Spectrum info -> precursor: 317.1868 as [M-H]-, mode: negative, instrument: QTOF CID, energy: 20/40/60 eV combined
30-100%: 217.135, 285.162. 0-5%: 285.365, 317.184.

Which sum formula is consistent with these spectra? C18H26N2O3. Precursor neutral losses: CH4O (methanol) to 285.162. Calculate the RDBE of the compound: 7. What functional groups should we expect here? amide, methoxy, benzene ring, piperidine. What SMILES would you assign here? COC(C)CC(=O)N1CCC(NC(=O)c2ccccc2C)CC1.
